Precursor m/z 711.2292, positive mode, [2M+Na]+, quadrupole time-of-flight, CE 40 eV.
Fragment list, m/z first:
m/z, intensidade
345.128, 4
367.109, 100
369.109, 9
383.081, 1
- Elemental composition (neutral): C18H20N2O3S
- What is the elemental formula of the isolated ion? C36H40N4NaO6S2+
